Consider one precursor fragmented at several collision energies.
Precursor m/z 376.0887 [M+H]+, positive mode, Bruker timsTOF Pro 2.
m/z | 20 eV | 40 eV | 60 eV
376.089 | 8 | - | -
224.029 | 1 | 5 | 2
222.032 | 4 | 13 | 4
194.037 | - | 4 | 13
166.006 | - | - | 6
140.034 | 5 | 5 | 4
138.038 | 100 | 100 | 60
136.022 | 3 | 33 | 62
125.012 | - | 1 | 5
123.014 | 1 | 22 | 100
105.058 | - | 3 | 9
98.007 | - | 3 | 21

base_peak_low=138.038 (C7H8NS+); base_peak_high=123.014 (C6H5NS+)
What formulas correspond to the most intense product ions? 222.032 C11H9ClNO2+; 194.037 C10H9ClNO+; 138.038 C7H8NS+; 136.022 C7H6NS+; 123.014 C6H5NS+; 98.007 C4H4NS+
Candidate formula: C18H18ClN3O2S
Annotated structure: O=C(NC(c1nccs1)C1CC1)c1cc(N2CCCC2=O)ccc1Cl
